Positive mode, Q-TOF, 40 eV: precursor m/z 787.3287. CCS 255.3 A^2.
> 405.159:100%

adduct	[2M+Na]+
neutral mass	382.1693
formula	C22H23FN2O3
